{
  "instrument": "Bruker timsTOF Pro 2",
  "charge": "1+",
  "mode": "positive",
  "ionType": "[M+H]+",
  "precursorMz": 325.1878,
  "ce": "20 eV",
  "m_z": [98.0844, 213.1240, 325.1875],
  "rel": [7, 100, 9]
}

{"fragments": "213.1240 C10H17N2O3+; 98.0844 C5H10N2+", "formula": "C15H24N4O4", "groups": "carboxylic acid; tertiary amine; piperazine", "smiles": "CCCc1noc(CN2CCN(C3(C(=O)O)CCOC3)CC2)n1", "name": "3-{4-[(3-propyl-1,2,4-oxadiazol-5-yl)methyl]piperazin-1-yl}oxolane-3-carboxylic acid"}
